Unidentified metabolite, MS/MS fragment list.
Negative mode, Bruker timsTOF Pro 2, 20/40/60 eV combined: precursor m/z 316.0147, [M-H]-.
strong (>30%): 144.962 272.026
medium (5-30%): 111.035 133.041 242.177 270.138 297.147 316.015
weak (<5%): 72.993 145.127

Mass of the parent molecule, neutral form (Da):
317.0222
Precursor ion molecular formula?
C13H12Cl2NO4-
Annotate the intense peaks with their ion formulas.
272.026 C12H12Cl2NO2-, 144.962 C6H3Cl2-
Which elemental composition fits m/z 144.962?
C6H3Cl2-
NEUTRAL_LOSSES:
CO2 (carbon dioxide) to 272.026
Proposed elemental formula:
C13H13Cl2NO4
Sum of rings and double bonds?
7
Identify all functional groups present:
carboxylic acid; amide; benzene ring; morpholine; aryl chloride
Candidate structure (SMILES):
O=C(O)CC1COCCN1C(=O)c1cccc(Cl)c1Cl
